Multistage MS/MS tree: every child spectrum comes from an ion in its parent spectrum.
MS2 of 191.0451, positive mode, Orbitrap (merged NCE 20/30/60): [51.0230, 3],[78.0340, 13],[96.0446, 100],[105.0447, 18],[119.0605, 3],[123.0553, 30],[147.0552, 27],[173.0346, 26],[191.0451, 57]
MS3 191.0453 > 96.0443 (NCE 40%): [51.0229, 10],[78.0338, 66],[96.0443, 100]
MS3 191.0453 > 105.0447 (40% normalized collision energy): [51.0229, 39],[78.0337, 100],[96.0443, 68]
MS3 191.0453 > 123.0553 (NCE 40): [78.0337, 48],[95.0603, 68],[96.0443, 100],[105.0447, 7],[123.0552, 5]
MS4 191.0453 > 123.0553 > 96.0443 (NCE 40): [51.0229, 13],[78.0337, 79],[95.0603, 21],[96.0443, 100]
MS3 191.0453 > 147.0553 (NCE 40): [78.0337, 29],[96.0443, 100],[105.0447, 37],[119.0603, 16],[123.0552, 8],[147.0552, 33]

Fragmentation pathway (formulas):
C9H7N2O3+ -(CO2)-> C8H7N2O+
Adduct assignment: [M+H]+
What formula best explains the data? C9H6N2O3
Structure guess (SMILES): OC(=O)c1cnc2ccccn2c1=O
